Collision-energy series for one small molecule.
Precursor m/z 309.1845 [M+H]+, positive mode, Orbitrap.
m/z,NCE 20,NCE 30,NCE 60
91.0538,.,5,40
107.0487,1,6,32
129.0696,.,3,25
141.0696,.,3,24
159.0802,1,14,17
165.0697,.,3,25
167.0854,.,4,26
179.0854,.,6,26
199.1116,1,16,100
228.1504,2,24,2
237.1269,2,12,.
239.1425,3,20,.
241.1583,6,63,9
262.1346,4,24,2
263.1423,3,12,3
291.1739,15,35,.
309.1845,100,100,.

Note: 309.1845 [C21H25O2+] is the top peak at low CE, replaced by 199.1116 [C14H15O+] once the energy is high.
Fragments: 291.1739 C21H23O+, 263.1423 C19H19O+, 262.1346 C19H18O+, 241.1583 C17H21O+, 239.1425 C17H19O+, 237.1269 C17H17O+, 228.1504 C16H20O+, 199.1116 C14H15O+
Formula: C21H24O2
Name: Gestrinone
Smiles: C1(O)(C#C)CCC2C3CCC4=CC(=O)CCC4=C3C=CC21CC
